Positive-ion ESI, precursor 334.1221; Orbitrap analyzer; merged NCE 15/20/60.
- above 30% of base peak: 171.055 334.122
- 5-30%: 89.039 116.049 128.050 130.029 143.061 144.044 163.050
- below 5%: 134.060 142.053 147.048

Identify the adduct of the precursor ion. [M+H]+. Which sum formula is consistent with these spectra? C16H19N3O3S. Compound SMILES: O=C(NCC1CCCS(=O)(=O)C1)c1ccnn1-c1ccccc1.
